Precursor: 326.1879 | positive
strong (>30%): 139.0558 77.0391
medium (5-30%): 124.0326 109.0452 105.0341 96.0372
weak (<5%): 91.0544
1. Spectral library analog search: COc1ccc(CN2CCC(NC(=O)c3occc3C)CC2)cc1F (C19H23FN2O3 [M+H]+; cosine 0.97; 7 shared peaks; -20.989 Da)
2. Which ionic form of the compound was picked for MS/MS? [M+H]+
3. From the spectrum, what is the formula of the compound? C16H24FN3O3
4. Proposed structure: COc1ccc(CN(CC(N)=O)CC2CN(C)CCO2)cc1F
5. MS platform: Bruker timsTOF Pro 2
6. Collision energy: 60 eV
7. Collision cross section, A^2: 170.3
